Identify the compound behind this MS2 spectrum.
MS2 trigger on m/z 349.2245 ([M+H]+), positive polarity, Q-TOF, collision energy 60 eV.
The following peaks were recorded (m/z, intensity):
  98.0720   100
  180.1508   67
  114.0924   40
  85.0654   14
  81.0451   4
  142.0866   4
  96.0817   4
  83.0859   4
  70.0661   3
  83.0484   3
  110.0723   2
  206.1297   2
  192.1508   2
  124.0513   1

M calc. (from [M+H]+): 349.2245 - 1.0073 = 348.2172 Da
Formula: C18H28N4O3, +3.1 ppm, RDBE 7 (one of 20 candidates at 10 ppm).
Main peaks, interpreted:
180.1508 C10H18N3+, loss of C8H11NO3
142.0866 C7H12NO2+, loss of C11H17N3O
114.0924 C6H12NO+, loss of C12H17N3O2
98.0720 C4H8N3+, loss of C14H21NO3
96.0817 C6H10N+, loss of C12H19N3O3
85.0654 C5H9O+, loss of C13H20N4O2
83.0859 C6H11+, loss of C12H18N4O3
81.0451 C4H5N2+, loss of C14H24N2O3
70.0661 C4H8N+, loss of C14H21N3O3
Observed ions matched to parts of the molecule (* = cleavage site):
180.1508 *Nc1cc(C2CCCCC2)nn1C
142.0866 *CN1CCCCC(O)C1=O
98.0720 *Nc1cc(*)nn1C
85.0654 *CCCCC(*)O
What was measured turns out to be Cn1nc(C2CCCCC2)cc1NC(=O)CN1CCCCC(O)C1=O, i.e. C18H28N4O3.
